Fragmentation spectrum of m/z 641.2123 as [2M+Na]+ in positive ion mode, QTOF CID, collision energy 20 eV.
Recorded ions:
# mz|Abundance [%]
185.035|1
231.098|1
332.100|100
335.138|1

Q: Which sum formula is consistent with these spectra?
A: C17H15N3O3
Q: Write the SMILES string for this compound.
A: O=C(NC(Cc1ccccc1)C(=O)O)c1n[nH]c2ccccc12
Q: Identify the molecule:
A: 2-[(1H-indazol-3-yl)formamido]-3-phenylpropanoic acid
